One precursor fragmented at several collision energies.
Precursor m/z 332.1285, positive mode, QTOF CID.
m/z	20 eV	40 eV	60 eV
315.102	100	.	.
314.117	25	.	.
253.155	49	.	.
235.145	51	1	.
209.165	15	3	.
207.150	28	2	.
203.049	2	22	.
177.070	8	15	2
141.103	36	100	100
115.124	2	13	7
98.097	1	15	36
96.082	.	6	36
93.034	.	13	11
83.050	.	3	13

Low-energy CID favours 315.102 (C13H19N2O5S+), whereas high-energy CID favours 141.103 (C7H13N2O+).
1. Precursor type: [M+H]+
2. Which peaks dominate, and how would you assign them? 315.102 C13H19N2O5S+, 314.117 C13H20N3O4S+, 253.155 C13H21N2O3+, 235.145 C13H19N2O2+, 209.165 C12H21N2O+, 207.150 C12H19N2O+, 203.049 C7H11N2O3S+, 177.070 C6H13N2O2S+
3. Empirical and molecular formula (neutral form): C13H21N3O5S
4. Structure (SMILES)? NS(=O)(=O)NCC1CCCN(C(=O)C2(C(=O)O)CC=CC2)C1
